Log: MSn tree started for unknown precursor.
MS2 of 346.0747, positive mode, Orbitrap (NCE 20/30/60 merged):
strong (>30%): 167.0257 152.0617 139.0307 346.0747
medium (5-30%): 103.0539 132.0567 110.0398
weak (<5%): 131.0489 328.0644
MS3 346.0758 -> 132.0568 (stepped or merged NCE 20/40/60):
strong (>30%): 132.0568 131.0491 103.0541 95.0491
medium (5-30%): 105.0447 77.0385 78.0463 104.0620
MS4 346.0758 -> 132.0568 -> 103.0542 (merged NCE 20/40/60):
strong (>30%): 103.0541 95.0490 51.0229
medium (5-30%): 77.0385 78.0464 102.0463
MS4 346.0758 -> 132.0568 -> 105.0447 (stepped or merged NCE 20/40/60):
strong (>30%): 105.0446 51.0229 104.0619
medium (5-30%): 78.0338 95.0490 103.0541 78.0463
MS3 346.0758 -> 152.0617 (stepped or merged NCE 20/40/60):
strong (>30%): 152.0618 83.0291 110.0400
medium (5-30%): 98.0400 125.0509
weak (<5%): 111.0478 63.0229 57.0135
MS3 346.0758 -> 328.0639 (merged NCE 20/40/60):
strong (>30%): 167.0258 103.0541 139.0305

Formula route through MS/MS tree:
C17H14ClFN3O2+ -(C10H7ClO2)-> C7H7FN3+
C17H14ClFN3O2+ -(H2O)-> C17H12ClFN3O+
1. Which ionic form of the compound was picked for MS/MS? [M+H]+
2. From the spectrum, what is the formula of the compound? C17H13ClFN3O2
3. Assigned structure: O=C(Nc1n[nH]c2ccc(F)cc12)C1CCOc2ccc(Cl)cc21
